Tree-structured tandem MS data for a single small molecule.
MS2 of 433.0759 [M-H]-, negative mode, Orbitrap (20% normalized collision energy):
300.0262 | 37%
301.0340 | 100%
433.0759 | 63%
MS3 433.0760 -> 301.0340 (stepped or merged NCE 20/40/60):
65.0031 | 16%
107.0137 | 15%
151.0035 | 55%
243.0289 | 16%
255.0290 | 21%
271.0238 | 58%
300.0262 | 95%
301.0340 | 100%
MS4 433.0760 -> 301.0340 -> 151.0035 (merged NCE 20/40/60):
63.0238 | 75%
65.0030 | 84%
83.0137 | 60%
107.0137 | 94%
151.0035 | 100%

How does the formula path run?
C20H17O11- -(C5H8O4)-> C15H9O7-
1. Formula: C20H18O11
2. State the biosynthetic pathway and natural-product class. Shikimates and Phenylpropanoids; Flavonoids
3. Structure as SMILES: O=c1c(OC2OC(CO)C(O)C2O)c(-c2ccc(O)c(O)c2)oc2cc(O)cc(O)c12
4. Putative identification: Avicularin
5. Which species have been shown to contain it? Psidium guajava, Polygonum aviculare and 62 more
